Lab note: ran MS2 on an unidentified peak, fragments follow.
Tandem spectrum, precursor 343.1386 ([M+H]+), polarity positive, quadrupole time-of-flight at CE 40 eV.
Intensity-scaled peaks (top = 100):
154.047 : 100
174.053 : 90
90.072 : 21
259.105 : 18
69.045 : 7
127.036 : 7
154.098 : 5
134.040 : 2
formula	C15H17F3N4O2
smiles	CCN(CC(=O)Nc1ccccc1C(F)(F)F)Cc1nc(C)no1
